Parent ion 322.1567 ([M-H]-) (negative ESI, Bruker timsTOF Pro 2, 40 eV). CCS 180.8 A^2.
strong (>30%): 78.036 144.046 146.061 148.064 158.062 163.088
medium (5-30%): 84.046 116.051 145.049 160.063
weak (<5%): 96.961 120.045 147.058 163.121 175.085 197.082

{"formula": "C19H21N3O2", "smiles": "CC(NC(=O)CCC1Cc2ccccc2NC1=O)c1ccncc1", "name": "3-(2-oxo-1,2,3,4-tetrahydroquinolin-3-yl)-N-[1-(pyridin-4-yl)ethyl]propanamide"}
